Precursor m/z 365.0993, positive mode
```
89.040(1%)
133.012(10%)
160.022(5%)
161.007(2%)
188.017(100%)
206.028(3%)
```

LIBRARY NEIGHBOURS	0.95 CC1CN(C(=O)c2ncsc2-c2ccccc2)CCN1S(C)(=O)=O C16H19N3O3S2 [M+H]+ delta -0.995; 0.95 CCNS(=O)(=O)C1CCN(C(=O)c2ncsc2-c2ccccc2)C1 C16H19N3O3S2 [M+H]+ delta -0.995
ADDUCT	[M+H]+
CANDIDATE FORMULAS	C17H20N2O3S2 (+1.3 ppm), C16H19ClF2O5 (+8.6 ppm), C18H10F2N6O (+9.9 ppm); 139 CHNOPSFCl formulas within 10 ppm
FORMULA	C17H20N2O3S2
GROUPS	amide, sulfone, benzene ring, piperidine, thiazole
SMILES	CCS(=O)(=O)C1CCN(C(=O)c2ncsc2-c2ccccc2)CC1
INSTRUMENT	Bruker timsTOF Pro 2
COLLISION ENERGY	40 eV
CCS	180.6
